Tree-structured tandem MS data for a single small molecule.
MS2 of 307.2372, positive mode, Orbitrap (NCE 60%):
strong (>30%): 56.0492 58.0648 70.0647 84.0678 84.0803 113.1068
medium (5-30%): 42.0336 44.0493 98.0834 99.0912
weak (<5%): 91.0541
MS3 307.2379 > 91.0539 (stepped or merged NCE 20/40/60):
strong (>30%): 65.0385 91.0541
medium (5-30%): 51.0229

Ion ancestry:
C18H31N2O2+ -(C11H24N2O2)-> C7H7+
How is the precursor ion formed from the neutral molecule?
[M+H]+
Predicted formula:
C18H30N2O2
Inferred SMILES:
Cc1ccc(C(C)C)c(OCCOCCN2CCNCC2)c1
